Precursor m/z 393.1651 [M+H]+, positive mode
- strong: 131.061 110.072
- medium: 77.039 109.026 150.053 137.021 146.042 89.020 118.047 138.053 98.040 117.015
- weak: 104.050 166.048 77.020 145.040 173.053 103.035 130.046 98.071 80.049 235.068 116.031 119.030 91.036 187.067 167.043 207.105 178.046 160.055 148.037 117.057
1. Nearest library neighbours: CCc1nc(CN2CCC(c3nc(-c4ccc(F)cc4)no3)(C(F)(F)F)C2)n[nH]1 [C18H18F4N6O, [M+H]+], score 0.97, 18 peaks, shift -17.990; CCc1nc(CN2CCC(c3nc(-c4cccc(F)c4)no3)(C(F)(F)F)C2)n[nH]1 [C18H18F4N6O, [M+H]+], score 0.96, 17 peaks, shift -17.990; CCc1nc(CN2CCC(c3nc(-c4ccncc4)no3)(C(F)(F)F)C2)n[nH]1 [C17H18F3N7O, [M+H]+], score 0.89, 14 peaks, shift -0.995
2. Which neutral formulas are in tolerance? C18H19F3N6O (+1.5 ppm), C18H22F2N6S (-4.2 ppm), C13H29ClN2O9 (+4.2 ppm); 130 CHNOPSFCl formulas within 10 ppm
3. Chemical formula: C18H19F3N6O
4. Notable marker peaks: 77.039 = phenyl
5. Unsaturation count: 11
6. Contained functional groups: tertiary amine, benzene ring, pyrrolidine, trifluoromethyl
7. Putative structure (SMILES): CCc1nc(CN2CCC(c3nc(-c4ccccc4)no3)(C(F)(F)F)C2)n[nH]1
8. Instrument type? Bruker timsTOF Pro 2
9. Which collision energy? 60 eV
10. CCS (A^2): 187.0
